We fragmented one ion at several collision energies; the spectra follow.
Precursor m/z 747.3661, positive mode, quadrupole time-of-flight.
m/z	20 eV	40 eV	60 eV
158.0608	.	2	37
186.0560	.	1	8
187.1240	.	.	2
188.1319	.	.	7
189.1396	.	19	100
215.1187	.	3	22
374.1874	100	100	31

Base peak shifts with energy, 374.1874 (C23H24N3O2+) first, then 189.1396 (C12H17N2+) at the top of the ramp.
adduct: [2M+H]+
fragments: 374.1874 C23H24N3O2+, 215.1187 C13H15N2O+, 189.1396 C12H17N2+, 158.0608 C10H8NO+
formula: C23H23N3O2
smiles: O=C(Cc1cc2ccccc2c(=O)[nH]1)N1CC2CCCCN2c2ccccc21
